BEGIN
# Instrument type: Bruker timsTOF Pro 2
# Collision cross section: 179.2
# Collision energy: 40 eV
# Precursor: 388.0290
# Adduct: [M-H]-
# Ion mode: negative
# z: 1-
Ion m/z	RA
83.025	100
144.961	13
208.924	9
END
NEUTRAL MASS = 389.0368
CANDIDATE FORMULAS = C15H17Cl2N3O3S (-1.3 ppm), C12H11N3O12 (+5.2 ppm), C11H13Cl2N9OS (+5.6 ppm), C21H12ClN3OS (-6.9 ppm); 192 CHNOPSFCl formulas within 10 ppm
FORMULA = C15H17Cl2N3O3S
PRECURSOR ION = C15H16Cl2N3O3S-
FRAGMENTS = 208.924 C6H3Cl2O2S-, 144.961 C6H3Cl2-, 83.025 C3H3N2O-
SMILES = Cc1nc(C2(NS(=O)(=O)c3cc(Cl)cc(Cl)c3)CCCCC2)no1
